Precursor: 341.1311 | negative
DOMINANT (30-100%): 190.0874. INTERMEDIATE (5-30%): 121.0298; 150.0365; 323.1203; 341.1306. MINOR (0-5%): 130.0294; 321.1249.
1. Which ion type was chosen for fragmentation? [M-H]-
2. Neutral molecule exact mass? 342.1380
3. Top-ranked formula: C19H19FN2O3
4. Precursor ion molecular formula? C19H18FN2O3-
5. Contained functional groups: amide, benzene ring, morpholine, aryl fluoride
6. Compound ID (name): N-(3-fluoro-2-methylphenyl)-4-(morpholine-4-carbonyl)benzamide
7. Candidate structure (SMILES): C(=O)(c1ccc(C(=O)Nc2cccc(F)c2C)cc1)N1CCOCC1
8. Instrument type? Bruker timsTOF Pro 2
9. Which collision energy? 40 eV
10. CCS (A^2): 189.6
